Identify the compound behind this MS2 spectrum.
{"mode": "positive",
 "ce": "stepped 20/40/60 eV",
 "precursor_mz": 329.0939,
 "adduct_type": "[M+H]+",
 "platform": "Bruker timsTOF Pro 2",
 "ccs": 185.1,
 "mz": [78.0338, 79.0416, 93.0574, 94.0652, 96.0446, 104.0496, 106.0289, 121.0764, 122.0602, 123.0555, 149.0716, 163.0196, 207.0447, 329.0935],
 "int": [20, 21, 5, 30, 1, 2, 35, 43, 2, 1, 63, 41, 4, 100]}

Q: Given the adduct [M+H]+, what is the neutral mass? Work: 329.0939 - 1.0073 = 328.0866 Da.
Accurate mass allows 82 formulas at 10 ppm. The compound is C17H13FN2O4 (+2.1 ppm, 12 rings plus double bonds).
So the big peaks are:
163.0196 C9H4FO2+, loss of C8H10N2O2
121.0764 C7H9N2+, loss of C10H5FO4
106.0289 C6H4NO+, loss of C11H10FNO3
79.0416 C5H5N+, loss of C12H9FNO4
78.0338 C5H4N+, loss of C12H10FNO4
Rough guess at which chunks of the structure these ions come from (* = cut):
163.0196 *C(=O)c1cc2cc(F)ccc2o1
106.0289 *C(=O)c1ccncc1
79.0416 *c1ccncc1
78.0338 *c1ccncc1
Compound: O=C(NCCOC(=O)c1cc2cc(F)ccc2o1)c1ccncc1; Formula: C17H13FN2O4
